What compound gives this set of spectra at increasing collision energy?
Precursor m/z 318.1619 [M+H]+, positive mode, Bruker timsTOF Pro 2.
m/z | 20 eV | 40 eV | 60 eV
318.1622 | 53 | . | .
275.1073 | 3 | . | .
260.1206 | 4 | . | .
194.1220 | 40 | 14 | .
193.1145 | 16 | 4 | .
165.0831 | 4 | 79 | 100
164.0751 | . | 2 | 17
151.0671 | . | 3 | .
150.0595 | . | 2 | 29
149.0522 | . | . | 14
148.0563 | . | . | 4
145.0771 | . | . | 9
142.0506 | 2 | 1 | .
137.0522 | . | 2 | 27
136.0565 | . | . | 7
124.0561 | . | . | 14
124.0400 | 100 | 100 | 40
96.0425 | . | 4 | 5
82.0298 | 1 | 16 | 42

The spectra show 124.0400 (C6H6NO2+) as the strongest signal at low energy, with 165.0831 (C9H10FN2+) taking its place at high energy.
Question: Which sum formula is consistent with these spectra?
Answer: C17H20FN3O2
Question: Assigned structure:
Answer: CCCN1CCN(C(=O)c2nc(C)oc2C)c2cc(F)ccc21
